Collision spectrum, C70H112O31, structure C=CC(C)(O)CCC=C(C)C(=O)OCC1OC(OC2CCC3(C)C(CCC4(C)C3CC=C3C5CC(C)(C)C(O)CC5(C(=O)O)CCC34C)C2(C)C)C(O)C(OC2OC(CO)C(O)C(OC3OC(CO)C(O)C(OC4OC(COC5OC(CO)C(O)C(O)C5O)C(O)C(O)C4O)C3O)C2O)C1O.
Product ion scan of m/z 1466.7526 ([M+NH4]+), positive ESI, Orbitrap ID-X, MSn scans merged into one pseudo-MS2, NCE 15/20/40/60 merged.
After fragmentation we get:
High (over 30%): m/z 167.1068 [C10H15O2+]	311.1495	473.2021
Mid (5 to 30%): m/z 79.0542 [C6H7+]	93.0697	121.1010 [C9H13+]	149.0960 [C10H13O+]	325.1136 [C12H21O10+]
